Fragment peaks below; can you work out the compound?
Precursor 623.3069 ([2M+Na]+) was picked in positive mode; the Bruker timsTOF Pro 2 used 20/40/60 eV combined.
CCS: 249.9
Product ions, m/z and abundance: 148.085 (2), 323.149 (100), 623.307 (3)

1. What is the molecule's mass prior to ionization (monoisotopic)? 300.1586
2. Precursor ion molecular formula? C32H40N8NaO4+
3. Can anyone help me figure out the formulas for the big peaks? 323.149 C16H20N4NaO2+
4. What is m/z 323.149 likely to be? C16H20N4NaO2+
5. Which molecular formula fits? C16H20N4O2
6. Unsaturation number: 9
7. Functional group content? amide; secondary amine; benzene ring; pyrazole
8. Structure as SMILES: CCc1cc(NC(=O)C2NCCOc3ccccc32)nn1C
